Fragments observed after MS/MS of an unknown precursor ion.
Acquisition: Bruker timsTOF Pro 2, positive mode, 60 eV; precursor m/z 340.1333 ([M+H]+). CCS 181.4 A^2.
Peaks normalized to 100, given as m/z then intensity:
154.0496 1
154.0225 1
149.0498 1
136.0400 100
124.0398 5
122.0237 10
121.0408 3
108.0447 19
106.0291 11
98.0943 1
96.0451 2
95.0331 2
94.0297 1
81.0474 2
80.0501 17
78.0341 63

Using [M+H]+, the arithmetic 340.1333 - 1.0073 gives 339.1260 Da for M.
Taking C15H21N3O4S from the 60 candidates at 10 ppm (+2.2 ppm error, RDBE 7).
The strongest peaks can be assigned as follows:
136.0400 C7H6NO2+, loss of C8H16N2O2S
108.0447 C6H6NO+, loss of C9H16N2O3S
106.0291 C6H4NO+, loss of C9H18N2O3S
80.0501 C5H6N+, loss of C10H16N2O4S
78.0341 C5H4N+, loss of C10H18N2O4S
Assign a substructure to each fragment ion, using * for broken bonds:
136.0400 *C(=O)c1cccnc1OC
108.0447 *c1cccnc1OC
106.0291 *c1cccnc1OC
80.0501 *c1cccnc1*
So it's N1(C(=O)c2cccnc2OC)CC(S(=O)(=O)NC2CCCC2)C1, which fits C15H21N3O4S.
